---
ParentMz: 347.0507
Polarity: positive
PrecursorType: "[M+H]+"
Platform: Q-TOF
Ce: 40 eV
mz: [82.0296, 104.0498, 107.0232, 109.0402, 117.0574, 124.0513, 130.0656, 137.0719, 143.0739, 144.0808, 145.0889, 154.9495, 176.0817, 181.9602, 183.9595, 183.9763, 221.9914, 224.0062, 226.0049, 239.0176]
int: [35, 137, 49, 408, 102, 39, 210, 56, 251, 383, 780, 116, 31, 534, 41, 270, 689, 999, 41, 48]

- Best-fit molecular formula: C15H15BrN4O
- Inferred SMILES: O=C(NC1CCN(c2ccc(Br)cc2)C1)c1ccnnc1
